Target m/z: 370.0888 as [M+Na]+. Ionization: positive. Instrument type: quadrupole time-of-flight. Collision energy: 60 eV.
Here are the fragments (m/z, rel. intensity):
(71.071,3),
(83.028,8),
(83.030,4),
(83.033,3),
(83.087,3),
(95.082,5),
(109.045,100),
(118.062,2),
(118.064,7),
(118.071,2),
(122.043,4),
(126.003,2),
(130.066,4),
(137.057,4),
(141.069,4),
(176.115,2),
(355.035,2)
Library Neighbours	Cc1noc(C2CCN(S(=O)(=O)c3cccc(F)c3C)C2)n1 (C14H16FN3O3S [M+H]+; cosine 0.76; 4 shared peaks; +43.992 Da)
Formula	C18H18FNO3S
Fragments	130.066 C9H8N+; 118.064 C8H8N+; 109.045 C7H6F+
Groups	amide; sulfone; benzene ring; aryl fluoride
Smiles	C1Cc2ccccc2CN1C(=O)CS(=O)(=O)Cc1ccccc1F
